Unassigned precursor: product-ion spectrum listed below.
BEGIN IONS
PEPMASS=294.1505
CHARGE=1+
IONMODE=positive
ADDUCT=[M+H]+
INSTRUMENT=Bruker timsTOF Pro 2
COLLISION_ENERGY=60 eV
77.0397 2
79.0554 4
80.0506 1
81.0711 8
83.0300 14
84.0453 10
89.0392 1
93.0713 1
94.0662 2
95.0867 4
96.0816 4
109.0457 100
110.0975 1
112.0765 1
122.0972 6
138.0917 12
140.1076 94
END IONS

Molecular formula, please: C16H20FNO3
Functional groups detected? carboxylic acid, amide, benzene ring, piperidine, aryl fluoride
Translate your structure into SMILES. C(C(=O)N1CCCCC1CCC(=O)O)c1ccc(F)cc1
Proper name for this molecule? 3-{1-[2-(4-fluorophenyl)acetyl]piperidin-2-yl}propanoic acid
